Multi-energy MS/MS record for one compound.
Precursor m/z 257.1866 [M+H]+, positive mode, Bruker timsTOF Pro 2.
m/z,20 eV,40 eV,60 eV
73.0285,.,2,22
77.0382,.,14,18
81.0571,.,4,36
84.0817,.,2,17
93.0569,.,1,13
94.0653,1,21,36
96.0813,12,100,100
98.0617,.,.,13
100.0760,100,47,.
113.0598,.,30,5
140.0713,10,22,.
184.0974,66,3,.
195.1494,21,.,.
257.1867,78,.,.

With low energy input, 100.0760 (C5H10NO+) is the prominent product ion; with high energy input, 96.0813 (C6H10N+) is.
- For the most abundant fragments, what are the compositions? 195.1494 C11H19N2O+; 184.0974 C9H14NO3+; 140.0713 C7H10NO2+; 113.0598 C6H9O2+; 100.0760 C5H10NO+; 98.0617 C5H8NO+; 96.0813 C6H10N+; 94.0653 C6H8N+
- Proposed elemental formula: C13H24N2O3
- Can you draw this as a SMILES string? CC(C)N(C)C(=O)N1CCC2(CC1)COCCO2
